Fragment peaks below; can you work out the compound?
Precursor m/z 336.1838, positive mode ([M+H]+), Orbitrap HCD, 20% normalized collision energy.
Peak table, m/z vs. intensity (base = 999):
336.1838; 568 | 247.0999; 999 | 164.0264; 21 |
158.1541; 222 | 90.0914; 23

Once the [M+H]+ adduct is accounted for, M = 336.1838 - 1.0073 = 335.1765 Da.
formula_candidates=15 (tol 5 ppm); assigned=C18H26ClN3O; error=+0.2 ppm; rdbe=7
Annotated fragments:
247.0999 C14H16ClN2+, loss of C4H11NO
158.1541 C9H20NO+, loss of C9H7ClN2
Candidate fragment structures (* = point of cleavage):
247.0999 *CCCC(C)Nc1ccnc2cc(Cl)ccc12
158.1541 *C(C)CCCN(CC)CCO
Name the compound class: Organoheterocyclic compounds > Quinolines and derivatives > Aminoquinolines and derivatives
Here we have Hydroxychloroquine, C18H26ClN3O, whose SMILES is CCN(CCO)CCCC(C)Nc1ccnc2cc(Cl)ccc12.
